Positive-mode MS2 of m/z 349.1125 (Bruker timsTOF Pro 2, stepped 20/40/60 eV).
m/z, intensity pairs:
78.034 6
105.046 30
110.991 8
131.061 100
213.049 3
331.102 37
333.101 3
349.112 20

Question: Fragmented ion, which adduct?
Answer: [M+H]+
Question: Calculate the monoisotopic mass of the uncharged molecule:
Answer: 348.1045
Question: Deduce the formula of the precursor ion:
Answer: C19H17N4OS+
Question: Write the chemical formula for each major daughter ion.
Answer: 331.102 C19H15N4S+; 131.061 C8H7N2+; 105.046 C6H5N2+
Question: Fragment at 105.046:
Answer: C6H5N2+
Question: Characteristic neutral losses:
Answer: H2O (water) to 331.102
Question: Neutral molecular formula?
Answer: C19H16N4OS
Question: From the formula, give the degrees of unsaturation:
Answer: 14
Question: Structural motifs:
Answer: amide, aniline nitrogen, benzene ring, pyridine, thiophene, imidazole
Question: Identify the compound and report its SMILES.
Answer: O=C(Nc1ccccc1NCc1cn2ccccc2n1)c1cccs1
